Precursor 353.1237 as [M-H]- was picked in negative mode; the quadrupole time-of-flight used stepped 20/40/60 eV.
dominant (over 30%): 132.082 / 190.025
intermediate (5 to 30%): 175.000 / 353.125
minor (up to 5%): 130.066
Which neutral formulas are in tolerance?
C16H17F3N4O2 (+1.7 ppm), C13H19ClN8O2 (-2.7 ppm), C19H24F2S2 (+6.3 ppm), C11H18N10O2S (-7.1 ppm); 85 CHNOPSFCl formulas within 10 ppm
Which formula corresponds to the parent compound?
C16H17F3N4O2
Parent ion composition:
C16H16F3N4O2-
What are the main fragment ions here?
190.025 C6H3F3N3O-, 132.082 C9H10N-
Annotation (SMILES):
Cn1cc(NC(=O)N2CCOCC2c2ccccc2)c(C(F)(F)F)n1
